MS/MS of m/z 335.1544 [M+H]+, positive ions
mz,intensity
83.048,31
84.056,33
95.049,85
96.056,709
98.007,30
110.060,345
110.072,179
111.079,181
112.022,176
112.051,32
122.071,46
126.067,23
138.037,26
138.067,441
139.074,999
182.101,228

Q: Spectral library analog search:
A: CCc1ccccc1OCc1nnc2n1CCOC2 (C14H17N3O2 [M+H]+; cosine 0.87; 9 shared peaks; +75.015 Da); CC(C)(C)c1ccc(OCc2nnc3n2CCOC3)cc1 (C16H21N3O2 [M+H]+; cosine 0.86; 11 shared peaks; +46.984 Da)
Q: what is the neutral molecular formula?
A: C16H22N4O2S
Q: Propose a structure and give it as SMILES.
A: CCCC1CCc2c(sc(=O)n2Cc2nnc3n2CCOC3)C1
Q: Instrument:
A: Bruker timsTOF Pro 2
Q: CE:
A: 60 eV
Q: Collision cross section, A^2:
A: 182.6
